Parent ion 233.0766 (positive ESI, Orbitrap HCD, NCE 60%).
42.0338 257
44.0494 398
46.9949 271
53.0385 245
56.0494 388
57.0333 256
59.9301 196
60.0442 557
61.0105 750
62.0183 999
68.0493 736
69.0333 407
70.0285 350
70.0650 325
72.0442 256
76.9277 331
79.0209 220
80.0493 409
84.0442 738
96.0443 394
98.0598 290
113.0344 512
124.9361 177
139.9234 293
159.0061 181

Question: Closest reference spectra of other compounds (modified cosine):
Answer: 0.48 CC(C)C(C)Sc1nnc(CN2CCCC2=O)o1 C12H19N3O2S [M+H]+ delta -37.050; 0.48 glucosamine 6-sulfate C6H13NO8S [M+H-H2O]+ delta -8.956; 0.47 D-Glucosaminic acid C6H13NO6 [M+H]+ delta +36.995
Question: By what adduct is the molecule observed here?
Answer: [M+H]+
Question: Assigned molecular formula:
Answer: C8H12N2O6
Question: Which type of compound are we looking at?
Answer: Organic acids and derivatives > Carboxylic acids and derivatives > Amino acids, peptides, and analogues
Question: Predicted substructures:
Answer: lactam, alcohol, piperidine
Question: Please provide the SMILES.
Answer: O=C1NC2C(O)C(O)C(O)C(CO)N2C1=O
Question: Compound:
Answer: kifunensine
Question: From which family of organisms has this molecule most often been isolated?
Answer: Streptomycetaceae
